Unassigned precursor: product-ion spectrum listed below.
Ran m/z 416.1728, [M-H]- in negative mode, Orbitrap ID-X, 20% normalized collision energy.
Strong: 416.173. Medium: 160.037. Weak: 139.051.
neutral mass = 417.1801
precursor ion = C23H22N5O3-
formula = C23H23N5O3
rdbe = 15
groups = amide; benzene ring; pyrazole; pyrimidine
smiles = c1(=O)cc(CC)[nH]c(-n2nc(C)cc2NC(=O)c2c(OCC)ccc3ccccc23)n1
